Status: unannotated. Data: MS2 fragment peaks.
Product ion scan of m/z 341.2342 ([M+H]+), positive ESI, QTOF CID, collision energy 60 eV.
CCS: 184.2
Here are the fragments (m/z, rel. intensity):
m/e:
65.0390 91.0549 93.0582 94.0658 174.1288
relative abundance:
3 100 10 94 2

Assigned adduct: [M+H]+. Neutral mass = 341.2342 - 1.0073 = 340.2269 Da.
21 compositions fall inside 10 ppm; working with C20H28N4O (+1.8 ppm; RDBE 9).
Fragment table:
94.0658 C6H8N+, loss of C14H21N3O
93.0582 C6H7N+, loss of C14H22N3O
91.0549 C7H7+, loss of C13H22N4O; benzyl/tropylium
Record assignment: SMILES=CN(C(=O)NCc1cccn1C)C1CCN(Cc2ccccc2)CC1; formula=C20H28N4O
